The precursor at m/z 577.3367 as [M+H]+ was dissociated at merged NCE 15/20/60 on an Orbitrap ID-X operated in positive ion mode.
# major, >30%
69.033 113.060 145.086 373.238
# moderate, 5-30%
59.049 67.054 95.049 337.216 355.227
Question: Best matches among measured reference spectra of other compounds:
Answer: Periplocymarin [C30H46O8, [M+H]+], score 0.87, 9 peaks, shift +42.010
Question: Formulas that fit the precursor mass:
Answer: C32H48O9 (-0.7 ppm), C27H50FN4O4PS (+3.4 ppm), C29H43ClF2N8 (+4.7 ppm); 137 CHNOPSFCl formulas within 5 ppm
Question: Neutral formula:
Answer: C32H48O9
Question: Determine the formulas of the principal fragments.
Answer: 373.238 C23H33O4+; 145.086 C7H13O3+; 113.060 C6H9O2+; 95.049 C6H7O+; 69.033 C4H5O+
Question: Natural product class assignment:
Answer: Terpenoids / Steroids
Question: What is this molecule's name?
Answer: Oleandrin
Question: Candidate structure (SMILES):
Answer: COC1CC(OC2CCC3(C)C(CCC4C3CCC3(C)C(C5=CC(=O)OC5)C(OC(C)=O)CC43O)C2)OC(C)C1O
Question: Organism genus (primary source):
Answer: Nerium
